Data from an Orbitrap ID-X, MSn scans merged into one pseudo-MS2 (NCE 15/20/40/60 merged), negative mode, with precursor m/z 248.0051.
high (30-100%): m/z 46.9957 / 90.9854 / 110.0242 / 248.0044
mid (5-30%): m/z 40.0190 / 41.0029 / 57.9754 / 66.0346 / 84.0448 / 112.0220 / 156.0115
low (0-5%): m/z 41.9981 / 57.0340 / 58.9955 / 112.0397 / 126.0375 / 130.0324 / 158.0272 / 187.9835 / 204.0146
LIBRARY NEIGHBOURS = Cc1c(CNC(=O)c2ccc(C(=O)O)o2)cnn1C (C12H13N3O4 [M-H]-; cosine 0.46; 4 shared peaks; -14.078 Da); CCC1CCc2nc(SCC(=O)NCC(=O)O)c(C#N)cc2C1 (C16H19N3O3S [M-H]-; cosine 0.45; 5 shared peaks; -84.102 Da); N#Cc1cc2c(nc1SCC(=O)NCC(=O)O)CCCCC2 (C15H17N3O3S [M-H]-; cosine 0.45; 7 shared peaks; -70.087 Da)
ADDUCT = [M-H]-
FORMULA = C8H11NO4S2
SMILES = O=C(O)CSCC(=O)NC1CCSC1=O
NAME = Erdosteine
